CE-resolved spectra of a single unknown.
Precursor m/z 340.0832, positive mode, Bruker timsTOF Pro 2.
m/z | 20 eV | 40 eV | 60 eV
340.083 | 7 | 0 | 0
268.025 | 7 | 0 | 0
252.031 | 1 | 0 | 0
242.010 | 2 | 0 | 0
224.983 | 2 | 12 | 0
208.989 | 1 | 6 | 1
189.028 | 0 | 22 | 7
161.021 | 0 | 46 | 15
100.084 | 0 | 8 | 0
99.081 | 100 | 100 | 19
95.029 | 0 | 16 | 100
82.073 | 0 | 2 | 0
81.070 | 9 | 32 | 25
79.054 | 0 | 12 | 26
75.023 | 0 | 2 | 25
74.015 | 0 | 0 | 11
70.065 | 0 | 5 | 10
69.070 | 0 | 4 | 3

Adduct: [M+H]+
Fragments: 224.983 C7H4F3O3S+; 161.021 C7H4F3O+; 99.081 C6H11O+; 81.070 C6H9+; 79.054 C6H7+; 75.023 C6H3+; 74.015 C6H2+
Formula: C13H16F3NO4S
Smiles: CC(NS(=O)(=O)c1cccc(OC(F)(F)F)c1)C1CCCO1
